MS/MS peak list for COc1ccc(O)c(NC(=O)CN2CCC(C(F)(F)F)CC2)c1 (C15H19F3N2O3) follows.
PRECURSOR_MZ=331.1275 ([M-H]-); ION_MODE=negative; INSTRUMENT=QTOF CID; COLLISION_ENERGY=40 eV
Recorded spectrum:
122.025, int 4 | 123.033, int 100 | 138.057, int 5 | 150.020, int 5 | 316.106, int 16
Collision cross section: 177.1
